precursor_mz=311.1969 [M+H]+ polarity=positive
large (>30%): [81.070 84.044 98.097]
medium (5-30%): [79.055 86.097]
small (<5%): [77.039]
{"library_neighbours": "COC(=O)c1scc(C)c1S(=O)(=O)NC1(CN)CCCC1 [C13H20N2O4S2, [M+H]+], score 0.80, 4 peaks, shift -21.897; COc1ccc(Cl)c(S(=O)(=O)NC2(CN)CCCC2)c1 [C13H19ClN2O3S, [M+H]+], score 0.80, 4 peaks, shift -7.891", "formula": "C16H26N2O4", "groups": "carboxylic acid, amide, lactam", "smiles": "CC(C)CN1CC(C(=O)NC2(C(=O)O)CCCCC2)CC1=O", "instrument": "Bruker timsTOF Pro 2", "collision_energy": "60 eV", "ccs": "177.2"}
